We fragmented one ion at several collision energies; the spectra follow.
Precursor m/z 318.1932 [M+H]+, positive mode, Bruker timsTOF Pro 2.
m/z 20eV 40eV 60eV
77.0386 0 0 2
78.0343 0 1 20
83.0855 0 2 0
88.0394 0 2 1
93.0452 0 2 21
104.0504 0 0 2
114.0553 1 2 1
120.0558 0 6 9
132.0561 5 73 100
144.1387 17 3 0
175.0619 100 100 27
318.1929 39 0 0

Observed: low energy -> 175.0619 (C8H7N4O+) base peak; high energy -> 132.0561 (C7H6N3+) base peak.
FRAGMENTS: 175.0619 C8H7N4O+; 144.1387 C8H18NO+; 132.0561 C7H6N3+; 93.0452 C5H5N2+; 78.0343 C5H4N+
FORMULA: C16H23N5O2
SMILES: c1(CNC(=O)N2CCOCC2CC(C)C)nnc2ccccn12
